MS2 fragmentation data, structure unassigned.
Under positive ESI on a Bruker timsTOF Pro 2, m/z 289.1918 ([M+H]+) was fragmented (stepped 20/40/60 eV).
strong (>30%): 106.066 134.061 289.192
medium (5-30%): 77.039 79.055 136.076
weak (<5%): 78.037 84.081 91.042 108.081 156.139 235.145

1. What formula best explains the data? C17H24N2O2
2. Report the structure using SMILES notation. Cc1ccc(C(=O)N2CCCC(OCC3CC3)C2)c(C)n1
